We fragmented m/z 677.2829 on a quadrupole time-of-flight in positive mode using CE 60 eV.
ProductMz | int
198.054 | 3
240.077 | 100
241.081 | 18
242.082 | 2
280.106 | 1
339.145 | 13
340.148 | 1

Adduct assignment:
[2M+H]+
Q: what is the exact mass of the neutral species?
338.1379
Based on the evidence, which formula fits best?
C18H18N4O3
Product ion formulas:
339.145 C18H19N4O3+; 240.077 C13H10N3O2+
Which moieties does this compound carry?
amide, benzene ring, pyridine
Candidate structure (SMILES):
CC(=O)NC(C)(C)c1noc(-c2cccc(Oc3ccncc3)c2)n1
